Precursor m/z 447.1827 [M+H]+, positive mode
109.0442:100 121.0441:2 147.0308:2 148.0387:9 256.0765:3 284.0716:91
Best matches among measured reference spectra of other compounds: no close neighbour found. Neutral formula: C25H23FN4O3. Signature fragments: 109.0442 = fluorobenzyl. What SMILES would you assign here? O=C(c1ccc2c(c1)N(Cc1ccc(F)cc1)C(=O)CO2)N1CCN(c2ccccn2)CC1. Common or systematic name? 4-[(4-FLUOROPHENYL)METHYL]-6-[4-(PYRIDIN-2-YL)PIPERAZINE-1-CARBONYL]-3,4-DIHYDRO-2H-1,4-BENZOXAZIN-3-ONE. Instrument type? Orbitrap ID-X. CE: 60% (normalized).
